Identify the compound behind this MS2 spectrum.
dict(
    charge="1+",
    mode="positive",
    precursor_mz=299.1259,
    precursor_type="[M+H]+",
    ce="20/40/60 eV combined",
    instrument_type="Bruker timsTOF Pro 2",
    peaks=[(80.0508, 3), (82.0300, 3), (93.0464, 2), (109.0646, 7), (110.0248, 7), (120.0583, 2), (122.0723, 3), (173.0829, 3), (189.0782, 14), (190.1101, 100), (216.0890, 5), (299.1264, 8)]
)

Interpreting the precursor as [M+H]+ gives M = 299.1259 - 1.0073, i.e. 298.1186 Da.
At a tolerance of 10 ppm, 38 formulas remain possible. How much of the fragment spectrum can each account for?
C11H15FN6O3 -1.2 ppm, 100%
C14H14N6O2 +2.7 ppm, 100%
C12H19N4O3P -2.9 ppm, 100%
Result: C14H14N6O2 (+2.7 ppm, RDBE 11). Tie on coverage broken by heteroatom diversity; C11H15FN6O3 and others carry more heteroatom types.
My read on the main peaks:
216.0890 C10H10N5O+, loss of C4H5NO
190.1101 C9H12N5+, loss of C5H3NO2
189.0782 C9H9N4O+, loss of C5H6N2O
173.0829 C9H9N4+, loss of C5H6N2O2
110.0248 C5H4NO2+, loss of C9H11N5
82.0300 C4H4NO+, loss of C10H11N5O
Which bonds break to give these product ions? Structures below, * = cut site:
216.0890 *C(=O)Nc1cc(C)nn1-c1ccc(C)nn1
190.1101 *Nc1cc(C)nn1-c1ccc(C)nn1
173.0829 *c1cc(C)nn1-c1ccc(C)nn1
110.0248 *C(=O)Cc1ccon1
Correct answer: Cc1ccc(-n2nc(C)cc2NC(=O)Cc2ccon2)nn1 with formula C14H14N6O2
